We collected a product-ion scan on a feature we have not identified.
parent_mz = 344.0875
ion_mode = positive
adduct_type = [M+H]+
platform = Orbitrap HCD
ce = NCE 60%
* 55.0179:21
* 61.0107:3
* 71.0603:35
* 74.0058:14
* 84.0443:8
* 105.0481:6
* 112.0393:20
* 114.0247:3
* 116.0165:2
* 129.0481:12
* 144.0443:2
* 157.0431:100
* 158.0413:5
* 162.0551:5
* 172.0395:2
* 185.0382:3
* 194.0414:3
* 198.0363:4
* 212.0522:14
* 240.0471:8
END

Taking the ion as [M+H]+, the neutral mass is 344.0875 - 1.0073 = 343.0802 Da.
Elemental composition C14H15F2N3O3S (0.0 ppm, RDBE 8), picked from 44 formulas within 5 ppm.
Going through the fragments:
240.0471 C11H8F2NO3+, loss of C3H8N2S
212.0522 C10H8F2NO2+, loss of C4H8N2OS
157.0431 C6H9N2OS+, loss of C8H7F2NO2
129.0481 C5H9N2S+, loss of C9H7F2NO3
112.0393 C5H6NO2+, loss of C9H10F2N2OS
84.0443 C4H6NO+, loss of C10H10F2N2O2S
74.0058 C2H4NS+, loss of C12H12F2N2O3
71.0603 C3H7N2+, loss of C11H9F2NO3S
55.0179 C3H3O+, loss of C11H13F2N3O2S
Putative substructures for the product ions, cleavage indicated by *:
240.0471 *C(=O)C(*)CC(=O)Nc1ccc(OC(F)F)cc1
212.0522 *C(*)CC(=O)Nc1ccc(OC(F)F)cc1
157.0431 *CC1SC(=NC)N(C)C1=O
74.0058 *SC(*)=NC
The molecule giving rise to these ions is N(C(=O)CC1SC(=NC)N(C)C1=O)c1ccc(OC(F)F)cc1 (C14H15F2N3O3S).
